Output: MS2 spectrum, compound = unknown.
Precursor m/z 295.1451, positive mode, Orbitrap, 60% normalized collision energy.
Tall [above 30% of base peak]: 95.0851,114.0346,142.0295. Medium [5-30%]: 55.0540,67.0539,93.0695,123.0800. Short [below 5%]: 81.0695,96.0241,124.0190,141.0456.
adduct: [M+H]+
formula: C15H19FN2O3
smiles: COC(=O)C1CCCCC1(C)NC(=O)c1ccc(F)cn1
